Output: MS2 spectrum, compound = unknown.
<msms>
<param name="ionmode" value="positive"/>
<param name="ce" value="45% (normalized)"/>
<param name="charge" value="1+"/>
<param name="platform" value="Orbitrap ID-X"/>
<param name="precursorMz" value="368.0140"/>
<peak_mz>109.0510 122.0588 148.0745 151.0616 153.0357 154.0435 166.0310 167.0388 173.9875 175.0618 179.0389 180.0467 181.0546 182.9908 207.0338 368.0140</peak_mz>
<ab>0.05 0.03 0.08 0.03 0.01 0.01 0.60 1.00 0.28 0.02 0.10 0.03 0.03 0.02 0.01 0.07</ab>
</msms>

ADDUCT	[M+H]+
FORMULA	C14H11Cl2N5OS
SMILES	Cc1cc(SCC(=O)Nc2c(Cl)cccc2Cl)n2cnnc2n1
